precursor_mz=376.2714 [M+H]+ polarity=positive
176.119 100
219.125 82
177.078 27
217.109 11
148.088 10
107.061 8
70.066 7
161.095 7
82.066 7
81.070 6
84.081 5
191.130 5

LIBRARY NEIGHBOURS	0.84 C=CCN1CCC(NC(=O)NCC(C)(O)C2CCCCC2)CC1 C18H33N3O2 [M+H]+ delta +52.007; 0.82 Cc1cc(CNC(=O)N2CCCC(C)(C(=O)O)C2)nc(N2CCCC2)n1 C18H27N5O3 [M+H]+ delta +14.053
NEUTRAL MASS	375.2634
CANDIDATE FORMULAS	C20H33N5O2 (+1.9 ppm), C19H37NO6 (+5.4 ppm), C20H38FNO2S (+9.0 ppm); 14 CHNOPSFCl formulas within 10 ppm
FORMULA	C20H33N5O2
PRECURSOR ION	C20H34N5O2+
DIAGNOSTIC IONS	84.081 = tetrahydropyridinium (piperidine type); 70.066 = pyrrolinium (proline/pyrrolidine immonium)
GROUPS	alcohol, urea, piperidine, pyrrolidine, pyrimidine
SMILES	CC(C)C1(CO)CCCN(C(=O)NCc2cc(C)nc(N3CCCC3)n2)C1
INSTRUMENT	Bruker timsTOF Pro 2
COLLISION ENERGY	60 eV
CCS	194.7
